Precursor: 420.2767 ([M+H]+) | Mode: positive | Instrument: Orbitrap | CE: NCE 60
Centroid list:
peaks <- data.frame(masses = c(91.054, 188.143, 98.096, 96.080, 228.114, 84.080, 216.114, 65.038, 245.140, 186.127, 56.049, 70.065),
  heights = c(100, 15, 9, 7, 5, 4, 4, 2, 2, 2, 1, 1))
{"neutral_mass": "419.2685", "formula": "C25H33N5O", "fragments": "228.114 C13H14N3O+; 216.114 C12H14N3O+; 188.143 C13H18N+; 98.096 C6H12N+; 96.080 C6H10N+; 91.054 C7H7+; 84.080 C5H10N+", "smiles": "CC1CN(CC2CCN(Cc3ccccc3)CC2)C(=O)N(c2cccc(C(=N)N)c2)C1"}
